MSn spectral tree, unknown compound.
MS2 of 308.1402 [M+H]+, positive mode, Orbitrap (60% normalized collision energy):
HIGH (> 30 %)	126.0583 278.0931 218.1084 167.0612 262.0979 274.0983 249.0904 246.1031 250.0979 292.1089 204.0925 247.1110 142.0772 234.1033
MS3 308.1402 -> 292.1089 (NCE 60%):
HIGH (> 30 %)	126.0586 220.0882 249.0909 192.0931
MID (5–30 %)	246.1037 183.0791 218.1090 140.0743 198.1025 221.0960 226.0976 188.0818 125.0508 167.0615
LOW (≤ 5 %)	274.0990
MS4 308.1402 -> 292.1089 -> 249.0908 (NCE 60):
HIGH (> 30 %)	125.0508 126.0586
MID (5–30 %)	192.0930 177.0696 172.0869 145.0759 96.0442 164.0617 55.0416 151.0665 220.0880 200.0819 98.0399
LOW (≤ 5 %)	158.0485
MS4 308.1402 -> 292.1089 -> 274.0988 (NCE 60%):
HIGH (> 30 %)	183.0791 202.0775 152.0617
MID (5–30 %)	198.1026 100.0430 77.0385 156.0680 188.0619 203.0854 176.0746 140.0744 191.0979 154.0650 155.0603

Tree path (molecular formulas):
C15H19FN3O3+ -(CH4)-> C14H15FN3O3+ -(C2H3O)-> C12H12FN3O2+
C15H19FN3O3+ -(CH4)-> C14H15FN3O3+ -(H2O)-> C14H13FN3O2+
- What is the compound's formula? C15H18FN3O3
- Proposed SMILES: CCc1ncnc(Nc2cc(OC)c(OC)c(OC)c2)c1F
